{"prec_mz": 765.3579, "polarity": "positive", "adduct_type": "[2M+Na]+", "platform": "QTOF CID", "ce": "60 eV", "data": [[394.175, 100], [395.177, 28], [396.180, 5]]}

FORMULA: C20H25N3O4
FRAGMENTS: 394.175 C20H25N3NaO4+
